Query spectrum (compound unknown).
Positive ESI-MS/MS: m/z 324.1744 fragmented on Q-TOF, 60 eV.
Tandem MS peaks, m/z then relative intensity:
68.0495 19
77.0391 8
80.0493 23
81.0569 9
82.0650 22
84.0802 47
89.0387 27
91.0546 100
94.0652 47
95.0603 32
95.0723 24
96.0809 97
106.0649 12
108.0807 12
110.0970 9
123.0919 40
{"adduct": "[M+H]+", "formula": "C16H25N3O2S", "smiles": "CN(C)Cc1ccc(S(=O)(=O)N2CCCC3CNCC32)cc1"}
